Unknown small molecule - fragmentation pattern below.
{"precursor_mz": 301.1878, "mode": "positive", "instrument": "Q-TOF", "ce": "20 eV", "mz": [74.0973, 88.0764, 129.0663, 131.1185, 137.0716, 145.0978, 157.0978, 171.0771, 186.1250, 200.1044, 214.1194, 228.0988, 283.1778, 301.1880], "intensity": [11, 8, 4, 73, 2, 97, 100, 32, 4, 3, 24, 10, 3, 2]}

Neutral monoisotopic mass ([M+H]+): 301.1878 - 1.0073 = 300.1805 Da
Filtering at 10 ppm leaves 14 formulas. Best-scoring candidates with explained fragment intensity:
C13H24N4O4 +2.6 ppm, 96%
C12H27F2N2O2P +9.0 ppm, 48%
C8H22F2N8O2 -9.5 ppm, 48%
C13H24N4O4 is favoured by the fragmentation data (+2.6 ppm; RDBE 4).
Observed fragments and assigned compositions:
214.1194 C9H16N3O3+, loss of morpholine (C4H9NO)
171.0771 C7H11N2O3+, loss of C6H14N2O
157.0978 C7H13N2O2+, loss of C6H12N2O2
145.0978 C6H13N2O2+, loss of C7H12N2O2
131.1185 C6H15N2O+, loss of C7H10N2O3
Structure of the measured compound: N,N-diethyl-2-({[2-(morpholin-4-yl)-2-oxoethyl]carbamoyl}amino)acetamide, C13H24N4O4, CCN(CC)C(=O)CNC(=O)NCC(=O)N1CCOCC1.
